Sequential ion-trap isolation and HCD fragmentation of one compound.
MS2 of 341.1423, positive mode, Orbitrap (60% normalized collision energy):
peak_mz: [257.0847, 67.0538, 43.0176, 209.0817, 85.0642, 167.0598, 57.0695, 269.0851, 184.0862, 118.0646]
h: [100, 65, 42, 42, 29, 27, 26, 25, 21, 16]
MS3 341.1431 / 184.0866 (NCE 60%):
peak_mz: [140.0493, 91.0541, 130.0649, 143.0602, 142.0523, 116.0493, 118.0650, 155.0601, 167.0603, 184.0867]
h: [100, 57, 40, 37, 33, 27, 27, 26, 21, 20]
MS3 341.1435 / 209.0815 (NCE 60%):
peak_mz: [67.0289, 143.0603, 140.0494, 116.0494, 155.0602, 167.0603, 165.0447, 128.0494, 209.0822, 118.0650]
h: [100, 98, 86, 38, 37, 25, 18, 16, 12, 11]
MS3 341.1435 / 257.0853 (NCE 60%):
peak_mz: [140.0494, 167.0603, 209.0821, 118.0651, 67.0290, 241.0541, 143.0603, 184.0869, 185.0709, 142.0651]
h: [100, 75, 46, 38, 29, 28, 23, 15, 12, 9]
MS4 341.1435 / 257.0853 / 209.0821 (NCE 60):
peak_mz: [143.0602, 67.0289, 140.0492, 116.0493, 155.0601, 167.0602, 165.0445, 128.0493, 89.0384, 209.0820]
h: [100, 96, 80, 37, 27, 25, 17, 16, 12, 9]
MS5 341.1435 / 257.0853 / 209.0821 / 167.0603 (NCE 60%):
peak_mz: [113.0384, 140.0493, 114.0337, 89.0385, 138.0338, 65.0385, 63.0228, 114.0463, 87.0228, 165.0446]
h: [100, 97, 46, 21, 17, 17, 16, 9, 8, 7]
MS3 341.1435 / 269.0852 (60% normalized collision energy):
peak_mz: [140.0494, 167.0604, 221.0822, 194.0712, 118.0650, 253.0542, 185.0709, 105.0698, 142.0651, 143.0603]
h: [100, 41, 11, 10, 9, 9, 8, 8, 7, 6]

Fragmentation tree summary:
C18H21N4OS+, minus C6H12OS gives C12H9N4+
C18H21N4OS+, minus C5H8O gives C13H13N4S+, minus CH4S gives C12H9N4+, minus CH2N2 gives C11H7N2+
C18H21N4OS+, minus C4H8O gives C14H13N4S+
Q: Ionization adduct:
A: [M+H]+
Q: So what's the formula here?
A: C18H20N4OS
Q: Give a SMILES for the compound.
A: CSc1nc(NCC2CCCO2)c(C#N)c(-c2ccc(C)cc2)n1
